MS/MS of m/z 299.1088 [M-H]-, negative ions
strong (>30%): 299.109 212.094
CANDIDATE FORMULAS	C14H16N6S (+1.2 ppm), C11H23ClFN2O2P (-3.0 ppm), C13H20F4OS (-3.4 ppm), C13H20N2O4S (+5.7 ppm); 40 CHNOPSFCl formulas within 10 ppm
FORMULA	C14H16N6S
PRECURSOR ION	C14H15N6S-
SMILES	c1(CC)nsc(NCc2cccc(Cn3cncn3)c2)n1
INSTRUMENT	Bruker timsTOF Pro 2
COLLISION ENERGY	20 eV
CCS	177.1
